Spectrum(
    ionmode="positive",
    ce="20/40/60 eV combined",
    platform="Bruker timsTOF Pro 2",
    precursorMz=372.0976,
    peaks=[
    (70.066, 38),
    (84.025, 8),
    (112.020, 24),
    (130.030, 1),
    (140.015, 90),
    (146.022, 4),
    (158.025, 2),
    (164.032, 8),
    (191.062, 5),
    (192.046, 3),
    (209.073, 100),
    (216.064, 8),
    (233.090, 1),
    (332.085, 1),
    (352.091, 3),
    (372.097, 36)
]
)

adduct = [M+H]+
candidate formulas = C12H19ClFN3O7 (+2.1 ppm), C16H13F4N3O3 (+2.7 ppm), C11H11F6N7O (-7.0 ppm), C17H19ClFNO5 (-8.8 ppm), C9H18F4N3O6P (+9.1 ppm); 127 CHNOPSFCl formulas within 10 ppm
formula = C16H13F4N3O3
diagnostic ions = 70.066 = pyrrolinium (proline/pyrrolidine immonium)
smiles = O=C(c1cc(F)cnc1O)N1CCC(Oc2ccc(C(F)(F)F)cn2)C1
name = 5-fluoro-3-(3-{[5-(trifluoromethyl)pyridin-2-yl]oxy}pyrrolidine-1-carbonyl)pyridin-2-ol
